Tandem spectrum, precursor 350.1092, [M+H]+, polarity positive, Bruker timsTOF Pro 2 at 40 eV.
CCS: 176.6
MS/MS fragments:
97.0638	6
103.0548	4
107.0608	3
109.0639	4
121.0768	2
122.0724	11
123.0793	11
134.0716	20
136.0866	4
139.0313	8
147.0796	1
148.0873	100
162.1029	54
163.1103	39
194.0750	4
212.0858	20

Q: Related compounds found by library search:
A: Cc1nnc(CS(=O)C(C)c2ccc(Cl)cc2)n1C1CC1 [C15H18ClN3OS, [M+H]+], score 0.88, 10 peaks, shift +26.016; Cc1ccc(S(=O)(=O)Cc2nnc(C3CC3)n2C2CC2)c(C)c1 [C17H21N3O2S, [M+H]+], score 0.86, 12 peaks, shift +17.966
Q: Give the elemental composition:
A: C17H20ClN3OS
Q: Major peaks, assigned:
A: 212.0858 C9H14N3OS+; 162.1029 C9H12N3+; 148.0873 C8H10N3+
Q: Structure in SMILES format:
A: CC(c1ccc(Cl)cc1)S(=O)Cc1nnc(C2CC2)n1C1CC1
